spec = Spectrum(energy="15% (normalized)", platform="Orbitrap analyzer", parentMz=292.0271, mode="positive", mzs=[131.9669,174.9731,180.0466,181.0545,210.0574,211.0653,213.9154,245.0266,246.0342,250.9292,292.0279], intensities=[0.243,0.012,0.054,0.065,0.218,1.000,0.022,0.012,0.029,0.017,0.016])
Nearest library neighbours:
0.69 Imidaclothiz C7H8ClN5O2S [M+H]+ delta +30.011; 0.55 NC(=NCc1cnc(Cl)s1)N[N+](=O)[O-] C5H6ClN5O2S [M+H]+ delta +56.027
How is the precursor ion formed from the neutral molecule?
[M+H]+
Suggest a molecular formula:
C8H10ClN5O3S
Unsaturation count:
6
Which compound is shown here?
Thiamethoxam
Annotated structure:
N1(Cc2cnc(Cl)s2)COCN(C)C1=N[N+](=O)[O-]
